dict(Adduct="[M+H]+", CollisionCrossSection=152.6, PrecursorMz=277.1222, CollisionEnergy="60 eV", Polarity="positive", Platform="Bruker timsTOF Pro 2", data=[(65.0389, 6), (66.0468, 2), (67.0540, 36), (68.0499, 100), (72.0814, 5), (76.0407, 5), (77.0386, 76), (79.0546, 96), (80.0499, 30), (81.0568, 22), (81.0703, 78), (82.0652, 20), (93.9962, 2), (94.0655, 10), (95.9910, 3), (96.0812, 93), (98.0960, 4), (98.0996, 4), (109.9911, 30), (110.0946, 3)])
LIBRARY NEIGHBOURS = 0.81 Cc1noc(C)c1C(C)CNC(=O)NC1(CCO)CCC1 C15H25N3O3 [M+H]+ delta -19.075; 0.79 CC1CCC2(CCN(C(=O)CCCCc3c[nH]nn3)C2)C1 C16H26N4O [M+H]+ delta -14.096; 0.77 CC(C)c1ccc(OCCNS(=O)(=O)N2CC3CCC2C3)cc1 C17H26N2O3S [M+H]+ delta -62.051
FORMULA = C11H20N2O4S
SMILES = CC(C)N(CC(=O)O)S(=O)(=O)N1CC2CCC1C2
